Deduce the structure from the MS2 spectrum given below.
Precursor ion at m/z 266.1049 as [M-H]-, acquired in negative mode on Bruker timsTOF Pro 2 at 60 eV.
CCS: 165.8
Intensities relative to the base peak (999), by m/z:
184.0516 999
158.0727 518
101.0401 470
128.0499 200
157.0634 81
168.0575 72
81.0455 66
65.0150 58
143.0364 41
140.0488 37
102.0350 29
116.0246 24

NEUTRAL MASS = 267.1120
FORMULA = C14H13N5O
RDBE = 11
GROUPS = amide; benzene ring; pyrazole
SMILES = n1cc(C(=O)Nc2cc(-c3ccccc3)n[nH]2)cn1C
